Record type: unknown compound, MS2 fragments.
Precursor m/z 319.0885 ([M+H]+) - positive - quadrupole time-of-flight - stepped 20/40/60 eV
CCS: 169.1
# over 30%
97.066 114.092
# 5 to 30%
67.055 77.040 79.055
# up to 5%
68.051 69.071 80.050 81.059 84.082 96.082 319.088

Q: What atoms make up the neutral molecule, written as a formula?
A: C13H19ClN2O3S
Q: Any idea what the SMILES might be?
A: Cc1cccc(Cl)c1S(=O)(=O)NC1(CN)CCOCC1
